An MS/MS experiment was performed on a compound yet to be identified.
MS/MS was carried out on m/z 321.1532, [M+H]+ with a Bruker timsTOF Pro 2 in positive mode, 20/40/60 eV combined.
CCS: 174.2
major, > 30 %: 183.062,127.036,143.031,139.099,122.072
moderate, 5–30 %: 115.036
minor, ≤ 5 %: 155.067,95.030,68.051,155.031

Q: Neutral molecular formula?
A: C16H18F2N4O
Q: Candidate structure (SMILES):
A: Fc1cc(F)c2c(c1)OCCCC2NCc1nc(C2CC2)n[nH]1
